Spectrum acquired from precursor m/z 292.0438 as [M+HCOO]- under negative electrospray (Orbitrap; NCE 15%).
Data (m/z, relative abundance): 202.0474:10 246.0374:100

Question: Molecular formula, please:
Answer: C10H8F3NO3
Question: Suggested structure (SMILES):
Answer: CC(=O)Nc1cc(C(=O)O)cc(C(F)(F)F)c1
